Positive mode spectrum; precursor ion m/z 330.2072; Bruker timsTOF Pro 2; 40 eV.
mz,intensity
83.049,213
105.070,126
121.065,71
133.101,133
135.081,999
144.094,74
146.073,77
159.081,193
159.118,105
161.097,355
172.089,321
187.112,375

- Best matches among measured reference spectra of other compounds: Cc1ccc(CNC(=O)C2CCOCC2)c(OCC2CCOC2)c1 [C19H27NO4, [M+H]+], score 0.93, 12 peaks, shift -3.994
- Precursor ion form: [M+H]+
- Formula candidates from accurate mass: C13H27N7OS (+0.4 ppm), C20H27NO3 (+2.5 ppm), C10H25F2N7O3 (+3.7 ppm), C14H29F2NO5 (-4.4 ppm); 18 CHNOPSFCl formulas within 10 ppm
- Formula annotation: C20H27NO3
- Putative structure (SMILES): Cc1ccc(CNC(=O)CC2C=CCC2)c(OCC2CCOC2)c1
- Substance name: 2-(cyclopent-2-en-1-yl)-N-({4-methyl-2-[(oxolan-3-yl)methoxy]phenyl}methyl)acetamide
